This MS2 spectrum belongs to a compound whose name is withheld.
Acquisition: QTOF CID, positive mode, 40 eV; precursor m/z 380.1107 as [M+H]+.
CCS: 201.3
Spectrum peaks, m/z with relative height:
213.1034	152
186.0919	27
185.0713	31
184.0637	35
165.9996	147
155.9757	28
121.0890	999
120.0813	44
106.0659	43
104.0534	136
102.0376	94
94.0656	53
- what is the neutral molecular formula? C17H21N3O3S2
- Report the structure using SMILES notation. CCc1cccc(NC(=O)c2cc(S(=O)(=O)N3CCSCC3)c[nH]2)c1
- Structure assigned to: N-(3-ethylphenyl)-4-(thiomorpholine-4-sulfonyl)-1H-pyrrole-2-carboxamide
